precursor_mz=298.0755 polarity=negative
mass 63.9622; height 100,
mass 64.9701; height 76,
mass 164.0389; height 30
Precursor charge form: [M-H]-
What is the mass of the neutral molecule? 299.0827
Formula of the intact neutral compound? C13H17NO5S
Structure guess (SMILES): Cc1c(C(=O)O)cccc1S(=O)(=O)N1CCOC(C)C1
Instrument: Orbitrap ID-X
CE: NCE 60%
